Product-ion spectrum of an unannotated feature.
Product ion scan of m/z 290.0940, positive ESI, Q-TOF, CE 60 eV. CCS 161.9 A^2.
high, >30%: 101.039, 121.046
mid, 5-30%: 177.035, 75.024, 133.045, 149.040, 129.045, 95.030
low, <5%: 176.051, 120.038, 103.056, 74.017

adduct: [M+H]+
fragments: 177.035 C10H6FO2+, 176.051 C10H7FNO+, 149.040 C9H6FO+, 133.045 C9H6F+, 121.046 C8H6F+, 120.038 C8H5F+
formula: C14H12FN3O3
rdbe: 10
smiles: CCc1nonc1NC(=O)c1oc2ccc(F)cc2c1C
